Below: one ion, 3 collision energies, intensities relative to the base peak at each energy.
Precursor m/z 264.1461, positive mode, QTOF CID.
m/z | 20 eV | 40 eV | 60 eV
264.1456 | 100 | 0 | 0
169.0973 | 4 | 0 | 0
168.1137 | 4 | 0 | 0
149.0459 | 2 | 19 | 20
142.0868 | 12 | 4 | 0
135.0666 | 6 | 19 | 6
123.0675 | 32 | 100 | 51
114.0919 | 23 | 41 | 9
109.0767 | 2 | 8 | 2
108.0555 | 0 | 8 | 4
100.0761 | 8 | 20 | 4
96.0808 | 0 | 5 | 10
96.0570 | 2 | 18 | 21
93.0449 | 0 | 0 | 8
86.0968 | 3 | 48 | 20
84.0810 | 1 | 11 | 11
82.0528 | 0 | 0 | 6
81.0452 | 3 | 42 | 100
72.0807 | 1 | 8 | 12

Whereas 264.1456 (C12H18N5O2+) is the most intense fragment under gentle conditions, 81.0452 (C4H5N2+) prevails under harsh ones.
1. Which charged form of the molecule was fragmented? [M+H]+
2. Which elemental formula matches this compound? C12H17N5O2
3. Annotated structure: CC1CN(C)CC(c2nc(Cn3cccn3)no2)O1
4. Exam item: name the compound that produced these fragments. (2R,6R)-2,4-dimethyl-6-{3-[(1H-pyrazol-1-yl)methyl]-1,2,4-oxadiazol-5-yl}morpholine
